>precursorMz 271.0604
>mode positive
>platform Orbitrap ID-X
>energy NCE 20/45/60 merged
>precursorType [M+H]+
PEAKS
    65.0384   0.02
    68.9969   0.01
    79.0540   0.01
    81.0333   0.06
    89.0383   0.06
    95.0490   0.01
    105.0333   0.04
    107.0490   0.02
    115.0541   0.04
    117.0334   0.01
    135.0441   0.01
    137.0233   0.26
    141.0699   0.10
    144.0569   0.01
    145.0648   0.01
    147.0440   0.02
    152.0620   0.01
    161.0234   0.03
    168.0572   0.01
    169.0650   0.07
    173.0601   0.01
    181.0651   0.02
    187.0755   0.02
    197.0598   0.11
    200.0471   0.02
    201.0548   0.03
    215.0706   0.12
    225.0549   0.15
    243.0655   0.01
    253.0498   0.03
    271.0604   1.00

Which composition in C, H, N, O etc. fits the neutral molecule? C15H10O5. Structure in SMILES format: O=c1cc(-c2ccc(O)c(O)c2)oc2cc(O)ccc12. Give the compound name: 7,3',4'-Trihydroxyflavone.
